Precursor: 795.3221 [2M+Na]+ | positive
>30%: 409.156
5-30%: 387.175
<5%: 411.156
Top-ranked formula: C21H26N2O3S. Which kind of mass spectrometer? Bruker timsTOF Pro 2. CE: 40 eV. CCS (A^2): 278.9.
